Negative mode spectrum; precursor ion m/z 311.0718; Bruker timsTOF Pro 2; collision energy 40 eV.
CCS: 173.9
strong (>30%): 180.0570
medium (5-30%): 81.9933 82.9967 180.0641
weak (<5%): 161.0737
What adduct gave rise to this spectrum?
[M-H]-
Neutral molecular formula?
C13H14ClFN4O2
Which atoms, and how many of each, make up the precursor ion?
C13H13ClFN4O2-
Report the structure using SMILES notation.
CC(C)(CNC(=O)c1nc(=O)[nH][nH]1)c1c(F)cccc1Cl
What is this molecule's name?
N-[2-(2-chloro-6-fluorophenyl)-2-methylpropyl]-5-oxo-2,5-dihydro-1H-1,2,4-triazole-3-carboxamide
